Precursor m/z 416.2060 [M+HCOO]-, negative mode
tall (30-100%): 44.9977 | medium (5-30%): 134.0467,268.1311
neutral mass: 371.2070
formula: C18H25N7O2
fragments: 268.1311 C13H14N7-, 134.0467 C5H4N5-
diagnostic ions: 134.0467 = deprotonated adenine
groups: alcohol, piperidine, imidazole, pyrazole, pyrimidine
smiles: CC(CO)(CO)Cn1cnc2c(N3CCCC(c4ccn[nH]4)C3)ncnc21
instrument: Orbitrap ID-X
collision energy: NCE 60
